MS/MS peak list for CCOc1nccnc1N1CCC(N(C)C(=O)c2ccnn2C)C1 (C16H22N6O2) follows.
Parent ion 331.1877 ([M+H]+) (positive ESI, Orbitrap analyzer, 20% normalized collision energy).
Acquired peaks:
high (>30%): 331.1875 [C16H23N6O2+]
mid (5-30%): 303.1567 [C14H19N6O2+], 192.1132 [C10H14N3O+], 164.0818 [C8H10N3O+]
low (<5%): 152.0817 [C7H10N3O+], 109.0395 [C5H5N2O+]
